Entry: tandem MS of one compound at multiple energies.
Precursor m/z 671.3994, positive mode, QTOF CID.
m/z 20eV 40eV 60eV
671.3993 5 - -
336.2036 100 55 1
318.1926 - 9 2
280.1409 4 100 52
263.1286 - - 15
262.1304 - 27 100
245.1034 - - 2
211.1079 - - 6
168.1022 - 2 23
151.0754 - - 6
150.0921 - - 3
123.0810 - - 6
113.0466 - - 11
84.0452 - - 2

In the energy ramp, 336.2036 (C16H26N5O3+) starts as the base peak and 262.1304 (C12H16N5O2+) ends as it.
Q: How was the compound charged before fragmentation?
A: [2M+H]+
Q: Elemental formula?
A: C16H25N5O3
Q: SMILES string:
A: CC(C)(C)n1cnc(C(=O)NC2CCC(=O)NC2C2CCCO2)n1
